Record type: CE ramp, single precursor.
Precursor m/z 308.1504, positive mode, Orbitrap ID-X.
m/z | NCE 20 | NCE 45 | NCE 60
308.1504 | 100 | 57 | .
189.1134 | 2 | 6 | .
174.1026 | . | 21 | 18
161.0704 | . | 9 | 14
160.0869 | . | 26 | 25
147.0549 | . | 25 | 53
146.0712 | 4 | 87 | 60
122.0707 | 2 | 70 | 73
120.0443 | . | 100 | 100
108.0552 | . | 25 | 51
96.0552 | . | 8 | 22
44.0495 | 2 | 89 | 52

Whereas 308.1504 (C17H18N5O+) is the most intense fragment under gentle conditions, 120.0443 (C7H6NO+) prevails under harsh ones.
adduct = [M+H]+
fragments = 174.1026 C10H12N3+, 161.0704 C9H9N2O+, 160.0869 C9H10N3+, 147.0549 C8H7N2O+, 146.0712 C8H8N3+, 122.0707 C6H8N3+, 120.0443 C7H6NO+, 108.0552 C5H6N3+
formula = C17H17N5O
smiles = c1cnc(N2CC3CN(c4nc5ccccc5o4)CC3C2)nc1
name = 2-[5-(pyrimidin-2-yl)-octahydropyrrolo[3,4-c]pyrrol-2-yl]-1,3-benzoxazole
